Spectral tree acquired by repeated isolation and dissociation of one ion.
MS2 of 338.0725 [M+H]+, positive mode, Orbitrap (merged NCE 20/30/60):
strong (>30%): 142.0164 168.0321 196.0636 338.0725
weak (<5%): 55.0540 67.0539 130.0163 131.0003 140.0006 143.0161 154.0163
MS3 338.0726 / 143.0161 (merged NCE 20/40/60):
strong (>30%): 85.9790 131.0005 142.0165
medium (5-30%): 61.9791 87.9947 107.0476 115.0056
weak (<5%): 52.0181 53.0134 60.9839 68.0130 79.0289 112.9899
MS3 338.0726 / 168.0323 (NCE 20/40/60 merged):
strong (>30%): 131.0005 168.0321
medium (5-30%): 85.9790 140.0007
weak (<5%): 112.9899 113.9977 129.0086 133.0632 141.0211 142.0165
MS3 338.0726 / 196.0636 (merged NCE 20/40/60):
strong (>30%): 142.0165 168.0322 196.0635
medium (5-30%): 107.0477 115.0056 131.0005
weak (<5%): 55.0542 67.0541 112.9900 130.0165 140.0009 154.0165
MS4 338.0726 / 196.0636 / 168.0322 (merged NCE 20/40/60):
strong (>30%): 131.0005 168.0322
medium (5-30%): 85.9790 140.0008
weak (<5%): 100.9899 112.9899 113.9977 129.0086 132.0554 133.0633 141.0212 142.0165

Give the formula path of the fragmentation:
C15H17ClN3O2S+, minus C9H10ClN3 gives C6H7O2S+
C15H17ClN3O2S+, minus C8H10O2S gives C7H7ClN3+
C15H17ClN3O2S+, minus C6H6O2S gives C9H11ClN3+, minus C2H4 gives C7H7ClN3+
1. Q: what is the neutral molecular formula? C15H16ClN3O2S
2. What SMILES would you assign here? c1nc(N2CCC(S(=O)(=O)c3ccccc3)CC2)ncc1Cl
